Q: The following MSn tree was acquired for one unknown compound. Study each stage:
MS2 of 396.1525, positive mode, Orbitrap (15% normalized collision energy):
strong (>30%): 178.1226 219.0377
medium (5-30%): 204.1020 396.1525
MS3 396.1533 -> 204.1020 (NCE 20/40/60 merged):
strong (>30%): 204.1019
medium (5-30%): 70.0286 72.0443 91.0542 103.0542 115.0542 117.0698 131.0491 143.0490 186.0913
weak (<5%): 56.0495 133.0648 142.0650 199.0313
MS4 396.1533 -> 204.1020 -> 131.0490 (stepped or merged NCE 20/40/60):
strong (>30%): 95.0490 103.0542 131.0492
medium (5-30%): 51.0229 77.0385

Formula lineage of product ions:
C19H21F3N3O3+ -(C7H7F3N2O)-> C12H14NO2+ -(C3H7NO)-> C9H7O+
adduct: [M+H]+
formula: C19H20F3N3O3
smiles: O=C(Nc1cccn(CC(F)(F)F)c1=O)N1CCOC(Cc2ccccc2)C1
